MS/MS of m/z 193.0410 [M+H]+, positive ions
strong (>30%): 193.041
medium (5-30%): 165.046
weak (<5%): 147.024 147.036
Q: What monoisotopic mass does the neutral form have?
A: 192.0335
Q: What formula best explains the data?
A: C9H5FN2O2
Q: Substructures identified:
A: carboxylic acid, benzene ring, aryl fluoride
Q: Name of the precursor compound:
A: 7-fluorocinnoline-3-carboxylic acid
Q: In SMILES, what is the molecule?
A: O=C(O)c1cc2ccc(F)cc2nn1
Q: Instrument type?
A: Orbitrap ID-X
Q: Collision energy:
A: NCE 20
